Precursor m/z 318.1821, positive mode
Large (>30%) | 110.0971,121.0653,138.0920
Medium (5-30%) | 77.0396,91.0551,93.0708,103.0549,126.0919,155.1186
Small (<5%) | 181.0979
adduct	[M+H]+
neutral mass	317.1739
formula	C17H23N3O3
precursor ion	C17H24N3O3+
fragments	138.0920 C8H12NO+; 121.0653 C8H9O+; 110.0971 C7H12N+
diagnostic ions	91.0551 = benzyl/tropylium; 77.0396 = phenyl
rdbe	8
smiles	N(C(=O)NCc1nc(C(C)(C)C)co1)C(C)c1cccc(O)c1
instrument	Bruker timsTOF Pro 2
collision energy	40 eV
ccs	179.4
